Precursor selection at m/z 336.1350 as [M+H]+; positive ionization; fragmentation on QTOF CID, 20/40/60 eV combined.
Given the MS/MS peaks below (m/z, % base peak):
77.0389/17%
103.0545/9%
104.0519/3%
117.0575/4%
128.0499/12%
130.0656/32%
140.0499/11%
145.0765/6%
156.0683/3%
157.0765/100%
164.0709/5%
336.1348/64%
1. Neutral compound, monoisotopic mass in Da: 335.1270
2. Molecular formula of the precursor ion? C19H18N3O3+
3. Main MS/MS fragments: 157.0765 C10H9N2+, 128.0499 C9H6N+, 77.0389 C6H5+
4. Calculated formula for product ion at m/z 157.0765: C10H9N2+
5. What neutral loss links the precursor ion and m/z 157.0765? C9H9NO3
6. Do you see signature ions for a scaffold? 77.0389 = phenyl
7. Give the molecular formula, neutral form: C19H17N3O3
8. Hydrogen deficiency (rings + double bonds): 13
9. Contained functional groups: ester, amide, methoxy, benzene ring, pyrazole
10. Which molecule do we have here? methyl 4-[2-(4-phenyl-1H-pyrazol-1-yl)acetamido]benzoate
11. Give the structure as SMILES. COC(=O)c1ccc(NC(=O)Cn2cc(-c3ccccc3)cn2)cc1
